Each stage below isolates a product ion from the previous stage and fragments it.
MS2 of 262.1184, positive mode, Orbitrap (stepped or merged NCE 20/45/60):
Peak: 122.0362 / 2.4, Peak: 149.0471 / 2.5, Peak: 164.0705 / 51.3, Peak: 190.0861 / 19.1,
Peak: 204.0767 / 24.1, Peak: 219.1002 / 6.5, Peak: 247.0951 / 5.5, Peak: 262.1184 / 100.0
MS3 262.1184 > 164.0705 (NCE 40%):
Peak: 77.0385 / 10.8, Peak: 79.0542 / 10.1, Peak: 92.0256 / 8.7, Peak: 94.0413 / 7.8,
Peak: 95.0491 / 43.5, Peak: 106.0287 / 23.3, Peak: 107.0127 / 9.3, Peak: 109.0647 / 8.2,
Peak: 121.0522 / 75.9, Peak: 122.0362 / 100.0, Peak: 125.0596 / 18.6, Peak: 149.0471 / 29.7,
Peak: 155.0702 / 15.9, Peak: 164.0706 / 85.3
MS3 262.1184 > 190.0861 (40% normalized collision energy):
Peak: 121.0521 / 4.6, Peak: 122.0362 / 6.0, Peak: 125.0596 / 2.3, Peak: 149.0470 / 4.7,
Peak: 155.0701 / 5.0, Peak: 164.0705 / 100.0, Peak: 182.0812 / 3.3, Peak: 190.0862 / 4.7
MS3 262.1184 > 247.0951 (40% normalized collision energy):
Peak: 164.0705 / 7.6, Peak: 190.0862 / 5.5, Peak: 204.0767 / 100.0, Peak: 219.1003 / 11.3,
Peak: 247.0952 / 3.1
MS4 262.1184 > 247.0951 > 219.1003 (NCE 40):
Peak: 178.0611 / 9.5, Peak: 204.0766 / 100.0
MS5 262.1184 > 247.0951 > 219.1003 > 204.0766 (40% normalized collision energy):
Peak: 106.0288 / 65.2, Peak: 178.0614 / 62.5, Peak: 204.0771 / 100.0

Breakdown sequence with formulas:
C13H16N3O3+ -(CH3)-> C12H13N3O3+ -(CO)-> C11H13N3O2+ -(CH3)-> C10H10N3O2+
1. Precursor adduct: [M+H]+
2. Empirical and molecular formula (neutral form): C13H15N3O3
3. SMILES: COc1cc(OC)cc(-c2nnc3n2CCOC3)c1
4. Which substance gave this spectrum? 3-(3,5-dimethoxyphenyl)-5H,6H,8H-[1,2,4]triazolo[3,4-c][1,4]oxazine
